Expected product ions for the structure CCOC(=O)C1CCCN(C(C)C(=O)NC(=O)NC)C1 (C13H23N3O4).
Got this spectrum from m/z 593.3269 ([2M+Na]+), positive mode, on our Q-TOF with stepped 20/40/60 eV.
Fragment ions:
184.1337	64	C10H18NO2+
206.1157	25	C10H17NNaO2+
251.1381	3
277.1163	54	C12H18N2NaO4+
308.1586	100	C13H23N3NaO4+
